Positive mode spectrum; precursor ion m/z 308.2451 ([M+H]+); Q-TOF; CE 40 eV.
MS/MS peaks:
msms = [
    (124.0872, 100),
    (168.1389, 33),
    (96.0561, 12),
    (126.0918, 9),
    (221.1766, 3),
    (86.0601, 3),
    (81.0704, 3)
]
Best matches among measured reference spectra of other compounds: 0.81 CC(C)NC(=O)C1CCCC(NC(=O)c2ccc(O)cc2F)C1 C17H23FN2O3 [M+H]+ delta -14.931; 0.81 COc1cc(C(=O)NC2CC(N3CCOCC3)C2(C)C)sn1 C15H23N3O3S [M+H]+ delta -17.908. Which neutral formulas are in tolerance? C16H29N5O (+2.0 ppm), C14H34N3O2P (-3.4 ppm), C15H34ClN3O (-4.0 ppm); 6 CHNOPSFCl formulas within 10 ppm. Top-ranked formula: C16H29N5O. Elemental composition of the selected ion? C16H30N5O+. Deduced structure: CCn1nc(C)c(CNC2CCCCC2N2CCOCC2)n1.
